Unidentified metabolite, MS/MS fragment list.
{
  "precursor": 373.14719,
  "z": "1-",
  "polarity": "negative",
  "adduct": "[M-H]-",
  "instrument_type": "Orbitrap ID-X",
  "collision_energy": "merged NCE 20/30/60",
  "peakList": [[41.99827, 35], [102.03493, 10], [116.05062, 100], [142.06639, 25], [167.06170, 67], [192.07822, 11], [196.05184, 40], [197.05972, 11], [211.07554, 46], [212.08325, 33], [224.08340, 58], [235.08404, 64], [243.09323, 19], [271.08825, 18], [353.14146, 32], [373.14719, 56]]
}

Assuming [M-H]-, what neutral mass results? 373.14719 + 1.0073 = 374.1545 Da.
53 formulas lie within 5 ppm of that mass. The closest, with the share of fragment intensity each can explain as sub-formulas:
C14H21ClF2N8 -0.3 ppm, 69%
C22H19FN4O +0.5 ppm, 87%
C12H17F3N10O +1.5 ppm, 80%
C19H20F2N4O2 -2.6 ppm, 82%
The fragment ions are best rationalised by C22H19FN4O (delta +0.5 ppm, RDBE 15).
Can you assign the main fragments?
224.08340 C13H10N3O-, loss of C9H8FN
212.08325 C12H10N3O-, loss of C10H8FN
211.07554 C12H9N3O-, loss of C10H9FN
196.05184 C11H6N3O-, loss of C11H12FN
167.06170 C11H7N2-, loss of C11H11FN2O
116.05062 C8H6N-, loss of C14H12FN3O
41.99827 CNO-, loss of C21H18FN3; cyanate
Correct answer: Cn1ccnc1C(NC(=O)C1CC1c1ccc(C#N)cc1)c1ccccc1F with formula C22H19FN4O
